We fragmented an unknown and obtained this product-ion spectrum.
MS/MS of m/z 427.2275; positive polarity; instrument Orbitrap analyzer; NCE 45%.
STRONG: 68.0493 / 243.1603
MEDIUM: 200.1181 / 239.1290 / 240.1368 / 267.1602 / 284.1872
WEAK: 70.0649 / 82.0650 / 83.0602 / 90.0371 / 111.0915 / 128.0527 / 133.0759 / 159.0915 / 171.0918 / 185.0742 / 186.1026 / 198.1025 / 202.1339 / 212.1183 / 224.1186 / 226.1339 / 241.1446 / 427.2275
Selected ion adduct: [M+H]+. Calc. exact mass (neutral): 426.2202. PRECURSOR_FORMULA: C22H31N6OS+. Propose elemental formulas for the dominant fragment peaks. 267.1602 C16H19N4+; 243.1603 C14H19N4+; 68.0493 C4H6N+. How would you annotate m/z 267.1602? C16H19N4+. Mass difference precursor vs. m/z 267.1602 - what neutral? C6H12N2OS. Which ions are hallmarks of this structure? 70.0649 = pyrrolinium (proline/pyrrolidine immonium). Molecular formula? C22H30N6OS. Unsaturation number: 11. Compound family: Amino acids, peptides, and analogues. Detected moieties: amide; secondary amine; tertiary amine; aniline nitrogen; thioether; benzene ring; piperazine. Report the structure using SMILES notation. c1ccc(-n2nc(C)cc2N2CCN(C3CNC(C(=O)N4CCSC4)C3)CC2)cc1. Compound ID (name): Teneligliptin.
